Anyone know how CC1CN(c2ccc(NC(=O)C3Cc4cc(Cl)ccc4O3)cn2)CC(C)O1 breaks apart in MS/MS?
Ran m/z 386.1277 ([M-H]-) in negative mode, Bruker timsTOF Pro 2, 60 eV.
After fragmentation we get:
107.0478	8
119.0611	16
120.0570	74
131.0489	8
146.0728	100
147.0802	15
150.9950	10
153.0109	60
CCS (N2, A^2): 208.1
